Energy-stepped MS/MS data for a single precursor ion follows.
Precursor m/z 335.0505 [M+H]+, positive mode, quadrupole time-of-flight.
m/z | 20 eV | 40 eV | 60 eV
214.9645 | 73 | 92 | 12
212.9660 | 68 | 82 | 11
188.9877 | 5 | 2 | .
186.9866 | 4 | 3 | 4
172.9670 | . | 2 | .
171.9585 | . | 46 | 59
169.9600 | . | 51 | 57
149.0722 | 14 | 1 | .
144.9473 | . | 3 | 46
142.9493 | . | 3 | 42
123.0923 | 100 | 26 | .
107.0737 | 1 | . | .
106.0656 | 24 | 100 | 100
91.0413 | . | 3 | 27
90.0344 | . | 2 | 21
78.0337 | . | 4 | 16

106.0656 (C7H8N+) becomes the base peak at high energy, while 123.0923 (C7H11N2+) holds that role at low energy.
1. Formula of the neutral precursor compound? C14H15BrN4O
2. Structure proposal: Cc1nc(NC(=O)NC(C)c2ccccn2)ccc1Br
